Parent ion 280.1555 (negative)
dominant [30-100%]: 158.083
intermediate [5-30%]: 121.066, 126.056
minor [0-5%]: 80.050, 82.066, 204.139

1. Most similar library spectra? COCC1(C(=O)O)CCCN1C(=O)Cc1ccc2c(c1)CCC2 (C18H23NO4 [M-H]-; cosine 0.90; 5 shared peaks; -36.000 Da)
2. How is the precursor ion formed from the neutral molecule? [M-H]-
3. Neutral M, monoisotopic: 281.1627
4. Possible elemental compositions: C15H23NO4 (+0.2 ppm), C12H24FNO5 (-3.8 ppm), C16H24FNS (+5.1 ppm), C13H22F3NO2 (+8.9 ppm); 13 CHNOPSFCl formulas within 10 ppm
5. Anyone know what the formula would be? C15H23NO4
6. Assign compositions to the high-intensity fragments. 204.139 C13H18NO-, 158.083 C7H12NO3-, 126.056 C6H8NO2-, 121.066 C8H9O-
7. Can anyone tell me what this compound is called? 2-{1-[2-(cyclohex-1-en-1-yl)acetyl]-4-methoxypyrrolidin-2-yl}acetic acid
8. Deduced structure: COC1CC(CC(=O)O)N(C(=O)CC2=CCCCC2)C1
9. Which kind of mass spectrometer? Bruker timsTOF Pro 2
10. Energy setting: 40 eV
11. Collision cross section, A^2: 174.1
